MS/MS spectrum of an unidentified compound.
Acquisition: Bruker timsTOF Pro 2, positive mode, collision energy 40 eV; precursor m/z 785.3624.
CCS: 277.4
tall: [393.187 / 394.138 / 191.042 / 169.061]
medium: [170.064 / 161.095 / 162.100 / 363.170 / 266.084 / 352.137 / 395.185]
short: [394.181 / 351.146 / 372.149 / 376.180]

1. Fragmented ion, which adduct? [2M+H]+
2. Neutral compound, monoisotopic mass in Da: 392.1770
3. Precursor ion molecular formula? C40H57N4O8S2+
4. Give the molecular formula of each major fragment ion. 266.084 C13H16NO3S+; 170.064 C8H12NOS+
5. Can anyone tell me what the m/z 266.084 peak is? C13H16NO3S+
6. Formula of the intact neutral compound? C20H28N2O4S
7. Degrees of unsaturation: 8
8. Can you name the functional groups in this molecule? amide; sulfonamide; benzene ring
9. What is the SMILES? O=C(NC1CCOC1C1CC1)c1ccc(S(=O)(=O)N2CCCCCC2)cc1
